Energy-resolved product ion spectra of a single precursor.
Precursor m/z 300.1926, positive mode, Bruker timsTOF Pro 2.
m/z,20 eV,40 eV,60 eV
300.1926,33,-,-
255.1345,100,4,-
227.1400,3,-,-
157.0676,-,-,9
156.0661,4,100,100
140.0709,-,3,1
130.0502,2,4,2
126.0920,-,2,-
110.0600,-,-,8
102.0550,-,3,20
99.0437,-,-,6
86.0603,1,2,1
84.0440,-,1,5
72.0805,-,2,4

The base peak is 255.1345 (C12H19N2O4+) when the collision energy is low and 156.0661 (C7H10NO3+) when it is high.
How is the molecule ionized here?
[M+H]+
Q: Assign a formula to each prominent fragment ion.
255.1345 C12H19N2O4+; 156.0661 C7H10NO3+; 102.0550 C4H8NO2+
Molecular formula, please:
C14H25N3O4
Structural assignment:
CC(C)N1CC(C(=O)N(CCN(C)C)CC(=O)O)CC1=O
